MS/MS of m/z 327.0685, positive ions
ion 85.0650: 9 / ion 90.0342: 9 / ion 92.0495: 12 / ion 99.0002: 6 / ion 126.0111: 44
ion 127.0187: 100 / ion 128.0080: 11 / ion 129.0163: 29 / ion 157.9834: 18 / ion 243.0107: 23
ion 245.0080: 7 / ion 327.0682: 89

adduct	[M+H]+
formula	C13H15ClN4O2S
smiles	C(Sc1n[nH]c(=O)n1CC1CCCO1)c1ccc(Cl)cn1
instrument	Bruker timsTOF Pro 2
collision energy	20/40/60 eV combined
ccs	168.2
